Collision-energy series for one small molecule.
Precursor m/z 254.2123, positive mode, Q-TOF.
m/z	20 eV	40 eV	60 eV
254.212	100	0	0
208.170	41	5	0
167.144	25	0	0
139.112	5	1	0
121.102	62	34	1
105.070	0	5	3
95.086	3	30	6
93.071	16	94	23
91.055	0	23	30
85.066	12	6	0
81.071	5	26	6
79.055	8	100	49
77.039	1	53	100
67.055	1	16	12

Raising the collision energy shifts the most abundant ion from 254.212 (C15H28NO2+) to 77.039 (C6H5+).
{"adduct": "[M+H]+", "fragments": "208.170 C13H22NO+, 167.144 C11H19O+, 121.102 C9H13+, 95.086 C7H11+, 93.071 C7H9+, 91.055 C7H7+, 85.066 C5H9O+, 81.071 C6H9+", "formula": "C15H27NO2", "smiles": "CCOC1CC(NC2CCOC2)C12CCCCC2"}
